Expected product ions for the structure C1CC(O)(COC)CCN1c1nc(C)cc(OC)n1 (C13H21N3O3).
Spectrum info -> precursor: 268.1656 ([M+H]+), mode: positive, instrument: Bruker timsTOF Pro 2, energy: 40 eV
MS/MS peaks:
# Ion m/z	Abundance
218.130	528
206.130	302
203.105	170
190.099	162
152.082	1000
140.083	141
135.092	175
123.056	492
